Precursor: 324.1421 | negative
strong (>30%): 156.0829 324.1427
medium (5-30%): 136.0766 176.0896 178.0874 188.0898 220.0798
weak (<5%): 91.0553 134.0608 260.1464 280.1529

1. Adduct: [M-H]-
2. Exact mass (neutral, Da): 325.1489
3. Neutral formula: C17H21F2NO3
4. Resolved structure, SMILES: O=C(O)CN(CCc1ccccc1)C(=O)C1CCC(F)(F)CC1
5. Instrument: Bruker timsTOF Pro 2
6. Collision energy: 20 eV
7. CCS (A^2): 179.9
